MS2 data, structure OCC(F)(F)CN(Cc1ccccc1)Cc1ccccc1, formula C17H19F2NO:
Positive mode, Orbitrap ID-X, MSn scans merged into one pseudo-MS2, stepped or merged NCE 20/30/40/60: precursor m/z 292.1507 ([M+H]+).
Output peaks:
91.0540	100	C7H7+
65.0384	44
292.1508	10	C17H20F2NO+
165.0699	9
181.1011	9	C14H13+
200.0880	8	C10H12F2NO+
63.0228	5
51.0229	5
166.0776	5
124.0566	3	C4H8F2NO+
